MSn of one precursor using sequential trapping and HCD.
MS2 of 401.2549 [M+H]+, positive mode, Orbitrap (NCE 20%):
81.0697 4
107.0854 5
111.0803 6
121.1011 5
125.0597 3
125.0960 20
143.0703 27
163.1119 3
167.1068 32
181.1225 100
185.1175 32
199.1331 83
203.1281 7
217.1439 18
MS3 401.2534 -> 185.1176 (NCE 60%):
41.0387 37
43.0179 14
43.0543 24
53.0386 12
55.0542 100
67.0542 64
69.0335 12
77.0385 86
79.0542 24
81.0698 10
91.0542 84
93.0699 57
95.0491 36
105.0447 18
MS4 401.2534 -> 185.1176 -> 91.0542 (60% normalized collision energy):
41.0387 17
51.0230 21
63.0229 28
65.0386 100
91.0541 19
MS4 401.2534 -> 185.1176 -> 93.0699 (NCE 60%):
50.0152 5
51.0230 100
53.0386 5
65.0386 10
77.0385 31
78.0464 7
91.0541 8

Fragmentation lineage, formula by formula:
C21H37O7+ -(C11H20O4)-> C10H17O3+ -(C3H10O3)-> C7H7+
C21H37O7+ -(C11H20O4)-> C10H17O3+ -(C3H8O3)-> C7H9+
1. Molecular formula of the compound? C21H36O7
2. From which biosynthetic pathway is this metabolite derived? Polyketides / Polyethers / Macrotetrolides
3. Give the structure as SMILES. CCC(O)CC1CCC(C(C)C(=O)OC(C)CC2CCC(C(C)C(=O)O)O2)O1
4. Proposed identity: Bonactin
5. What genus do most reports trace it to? Streptomyces
